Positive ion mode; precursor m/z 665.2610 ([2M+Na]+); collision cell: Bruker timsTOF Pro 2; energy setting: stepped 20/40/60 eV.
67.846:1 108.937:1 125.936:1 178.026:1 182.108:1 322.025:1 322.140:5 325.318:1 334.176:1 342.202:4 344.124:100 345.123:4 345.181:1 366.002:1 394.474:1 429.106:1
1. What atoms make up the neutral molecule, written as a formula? C13H19N7OS
2. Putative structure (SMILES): Cc1nnc(NC(=O)CN2CCCCC2Cn2cncn2)s1
3. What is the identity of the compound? N-(5-methyl-1,3,4-thiadiazol-2-yl)-2-{2-[(1H-1,2,4-triazol-1-yl)methyl]piperidin-1-yl}acetamide
